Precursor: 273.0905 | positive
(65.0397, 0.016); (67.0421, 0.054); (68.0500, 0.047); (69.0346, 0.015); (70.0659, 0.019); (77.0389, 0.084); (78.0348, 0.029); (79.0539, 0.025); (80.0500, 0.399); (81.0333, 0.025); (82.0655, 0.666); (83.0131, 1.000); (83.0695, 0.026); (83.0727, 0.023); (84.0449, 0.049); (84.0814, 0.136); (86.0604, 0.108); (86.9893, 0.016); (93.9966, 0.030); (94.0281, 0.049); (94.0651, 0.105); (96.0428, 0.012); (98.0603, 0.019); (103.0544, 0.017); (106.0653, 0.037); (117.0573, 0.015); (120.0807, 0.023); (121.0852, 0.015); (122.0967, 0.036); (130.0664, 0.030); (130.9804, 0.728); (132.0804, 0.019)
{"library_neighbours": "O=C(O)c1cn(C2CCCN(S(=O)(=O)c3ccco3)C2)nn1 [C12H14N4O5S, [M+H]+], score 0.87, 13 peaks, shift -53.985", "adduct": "[M+H]+", "formula": "C11H16N2O4S", "smiles": "CNC(=O)C1CCN(S(=O)(=O)c2ccco2)CC1", "instrument": "Bruker timsTOF Pro 2", "collision_energy": "60 eV", "ccs": "155.0"}
